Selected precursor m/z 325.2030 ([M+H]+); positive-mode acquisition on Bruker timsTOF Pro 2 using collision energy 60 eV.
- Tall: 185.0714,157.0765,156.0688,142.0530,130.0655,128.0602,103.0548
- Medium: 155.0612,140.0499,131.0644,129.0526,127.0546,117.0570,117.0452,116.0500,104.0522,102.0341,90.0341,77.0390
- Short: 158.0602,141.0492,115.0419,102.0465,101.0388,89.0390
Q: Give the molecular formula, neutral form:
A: C19H24N4O
Q: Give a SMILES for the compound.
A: Cc1cnn(-c2ccc(C(=O)NCC3CCN(C4CC4)C3)cc2)c1
